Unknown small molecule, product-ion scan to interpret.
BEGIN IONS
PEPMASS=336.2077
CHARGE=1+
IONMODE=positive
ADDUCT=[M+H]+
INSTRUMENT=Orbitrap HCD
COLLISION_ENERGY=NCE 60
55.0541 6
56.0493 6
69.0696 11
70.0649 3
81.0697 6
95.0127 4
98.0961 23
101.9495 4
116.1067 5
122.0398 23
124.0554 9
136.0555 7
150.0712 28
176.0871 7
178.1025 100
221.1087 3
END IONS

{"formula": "C18H26FN3O2", "smiles": "CC(O)C1CCN(C(=O)NC2CCCN(c3ccccc3F)C2)C1"}
